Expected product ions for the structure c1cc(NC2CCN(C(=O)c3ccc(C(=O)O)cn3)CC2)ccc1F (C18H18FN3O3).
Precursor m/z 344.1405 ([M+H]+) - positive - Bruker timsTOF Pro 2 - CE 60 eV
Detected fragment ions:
#ProductMz	norm. int.	ion
78.0345	0.10
94.0295	0.09
95.0134	0.03
122.0242	1.00	C6H4NO2+
140.0347	0.09
CCS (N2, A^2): 180.8
